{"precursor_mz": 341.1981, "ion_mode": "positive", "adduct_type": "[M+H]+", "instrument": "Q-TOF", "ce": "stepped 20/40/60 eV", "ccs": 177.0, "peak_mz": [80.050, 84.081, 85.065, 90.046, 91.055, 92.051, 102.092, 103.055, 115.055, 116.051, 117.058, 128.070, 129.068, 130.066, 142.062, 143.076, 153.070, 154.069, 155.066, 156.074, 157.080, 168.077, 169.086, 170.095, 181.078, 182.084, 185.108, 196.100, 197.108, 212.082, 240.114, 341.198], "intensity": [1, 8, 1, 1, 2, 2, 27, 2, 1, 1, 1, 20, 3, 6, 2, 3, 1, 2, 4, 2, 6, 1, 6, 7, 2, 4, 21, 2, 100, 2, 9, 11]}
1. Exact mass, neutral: 340.1899
2. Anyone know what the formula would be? C19H24N4O2
3. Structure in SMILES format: O=C(NCc1ccc(-n2ccc(C3CC3)n2)cc1)N1CCCC1CO
